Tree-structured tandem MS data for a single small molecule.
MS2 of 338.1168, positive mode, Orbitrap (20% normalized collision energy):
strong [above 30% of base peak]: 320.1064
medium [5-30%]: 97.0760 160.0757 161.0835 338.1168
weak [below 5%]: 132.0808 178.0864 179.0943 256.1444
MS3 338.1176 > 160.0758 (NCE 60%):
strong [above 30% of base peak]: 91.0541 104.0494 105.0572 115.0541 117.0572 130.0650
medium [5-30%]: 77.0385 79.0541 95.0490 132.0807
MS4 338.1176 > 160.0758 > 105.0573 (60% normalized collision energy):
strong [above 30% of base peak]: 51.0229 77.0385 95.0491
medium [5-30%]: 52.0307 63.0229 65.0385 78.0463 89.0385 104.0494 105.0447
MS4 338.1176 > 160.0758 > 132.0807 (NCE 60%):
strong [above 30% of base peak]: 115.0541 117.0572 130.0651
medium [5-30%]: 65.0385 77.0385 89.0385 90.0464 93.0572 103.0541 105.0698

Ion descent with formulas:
C15H20N3O4S+ -(C5H10N2O3S)-> C10H10NO+ -(C3H3O)-> C7H7N+
C15H20N3O4S+ -(C5H10N2O3S)-> C10H10NO+ -(CO)-> C9H10N+
Adduct: [M+H]+
Formula: C15H19N3O4S
Smiles: C(CCc1ccc(NS(=O)(=O)c2c(C)cnn2C)cc1)C(=O)O
